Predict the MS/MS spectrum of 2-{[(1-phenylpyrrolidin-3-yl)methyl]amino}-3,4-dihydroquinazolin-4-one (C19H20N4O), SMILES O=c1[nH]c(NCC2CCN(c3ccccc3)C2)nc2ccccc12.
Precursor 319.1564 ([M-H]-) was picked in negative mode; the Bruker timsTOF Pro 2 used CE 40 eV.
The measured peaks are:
{319.157, 22%} C19H19N4O-,{226.099, 6%} C13H12N3O-,{214.096, 10%},{200.120, 40%} C12H14N3-,{172.049, 6%},{160.052, 100%} C8H6N3O-,{117.045, 13%} C7H5N2-,{107.062, 4%},{92.051, 9%} C6H6N-
